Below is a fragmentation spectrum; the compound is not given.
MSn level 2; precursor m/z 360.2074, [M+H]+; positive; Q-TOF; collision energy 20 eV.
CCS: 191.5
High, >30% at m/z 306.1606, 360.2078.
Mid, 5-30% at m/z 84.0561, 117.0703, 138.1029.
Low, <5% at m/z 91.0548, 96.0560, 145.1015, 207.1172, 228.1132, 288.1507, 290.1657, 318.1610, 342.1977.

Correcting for [M+H]+, the parent compound comes out at 360.2074 - 1.0073 = 359.2001 Da.
10 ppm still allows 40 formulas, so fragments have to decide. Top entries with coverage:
C23H25N3O +1.0 ppm, 100%
C13H23F2N9O +2.1 ppm, 100%
C15H29N5O3S +2.8 ppm, 97%
Candidate C23H25N3O preferred (+1.0 ppm, RDBE 13); candidates such as C13H23F2N9O achieve the same coverage only with more heteroatom kinds.
Formulas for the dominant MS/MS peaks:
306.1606 C19H20N3O+, loss of C4H6
138.1029 C7H12N3+, loss of C16H14O
117.0703 C9H9+, loss of C14H17N3O
84.0561 C3H6N3+, loss of C20H20O
Annotated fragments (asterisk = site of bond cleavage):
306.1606 *n1nccc1NC(=O)C(CCc1ccccc1)c1ccccc1
138.1029 *Nc1ccnn1CC1CC1
84.0561 *Nc1ccnn1*
We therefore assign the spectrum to c1cccc(CCC(C(=O)Nc2ccnn2CC2CC2)c2ccccc2)c1, a compound of formula C23H25N3O.
This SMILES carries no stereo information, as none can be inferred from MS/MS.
